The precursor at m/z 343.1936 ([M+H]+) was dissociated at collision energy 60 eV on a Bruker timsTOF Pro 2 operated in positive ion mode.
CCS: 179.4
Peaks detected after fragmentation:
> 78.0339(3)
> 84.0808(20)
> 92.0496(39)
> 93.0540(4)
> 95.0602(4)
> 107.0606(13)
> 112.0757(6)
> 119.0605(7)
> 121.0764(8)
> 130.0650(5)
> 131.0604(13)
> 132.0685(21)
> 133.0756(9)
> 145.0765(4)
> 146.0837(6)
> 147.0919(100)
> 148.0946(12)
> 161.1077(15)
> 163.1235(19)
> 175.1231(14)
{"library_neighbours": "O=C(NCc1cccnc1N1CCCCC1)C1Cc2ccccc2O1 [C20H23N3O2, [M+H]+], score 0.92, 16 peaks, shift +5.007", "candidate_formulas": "C19H23FN4O (+2.1 ppm), C20H32Cl2 (-5.2 ppm), C16H33ClFO2P (-8.0 ppm), C18H31ClN2S (-9.7 ppm); 42 CHNOPSFCl formulas within 10 ppm", "formula": "C19H23FN4O", "fragments": "147.0919 C9H11N2+; 132.0685 C8H8N2+; 92.0496 C6H6N+", "diagnostic_ions": "84.0808 = tetrahydropyridinium (piperidine type)", "groups": "urea; benzene ring; pyridine; piperidine; aryl fluoride", "smiles": "O=C(NCc1ccccc1F)NCc1cccnc1N1CCCCC1"}
